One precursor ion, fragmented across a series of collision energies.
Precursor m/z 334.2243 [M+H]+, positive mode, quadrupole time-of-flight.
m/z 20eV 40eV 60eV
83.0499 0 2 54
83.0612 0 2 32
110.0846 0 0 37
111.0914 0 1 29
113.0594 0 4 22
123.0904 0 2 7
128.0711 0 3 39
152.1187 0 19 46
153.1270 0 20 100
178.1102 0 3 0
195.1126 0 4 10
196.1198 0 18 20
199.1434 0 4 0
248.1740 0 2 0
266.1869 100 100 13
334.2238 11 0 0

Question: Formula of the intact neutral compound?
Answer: C17H27N5O2
Question: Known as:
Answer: rac-1-[(2R,3R)-3-[(1H-imidazol-1-yl)methyl]oxolane-2-carbonyl]-4-(pyrrolidin-3-yl)piperazine
Question: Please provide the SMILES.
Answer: C1(Cn2ccnc2)CCOC1C(=O)N1CCN(C2CCNC2)CC1
